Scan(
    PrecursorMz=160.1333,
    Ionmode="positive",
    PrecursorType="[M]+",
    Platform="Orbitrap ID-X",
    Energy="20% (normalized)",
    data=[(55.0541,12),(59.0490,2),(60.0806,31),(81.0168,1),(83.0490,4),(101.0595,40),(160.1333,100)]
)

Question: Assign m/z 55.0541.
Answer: C4H7+
Question: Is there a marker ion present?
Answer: 60.0806 = protonated trimethylamine
Question: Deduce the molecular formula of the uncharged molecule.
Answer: C8H18NO2+
Question: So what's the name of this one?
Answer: delta-Valerobetaine
Question: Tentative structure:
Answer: C[N+](C)(C)CCCCC(=O)O
